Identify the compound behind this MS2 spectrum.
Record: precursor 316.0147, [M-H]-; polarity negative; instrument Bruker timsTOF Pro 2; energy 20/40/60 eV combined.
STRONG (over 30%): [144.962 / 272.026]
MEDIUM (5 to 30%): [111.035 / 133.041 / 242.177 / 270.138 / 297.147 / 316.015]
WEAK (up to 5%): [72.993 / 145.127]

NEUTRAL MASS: 317.0222
PRECURSOR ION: C13H12Cl2NO4-
FORMULA: C13H13Cl2NO4
RDBE: 7
SMILES: O=C(O)CC1COCCN1C(=O)c1cccc(Cl)c1Cl
NAME: 2-[4-(2,3-dichlorobenzoyl)morpholin-3-yl]acetic acid
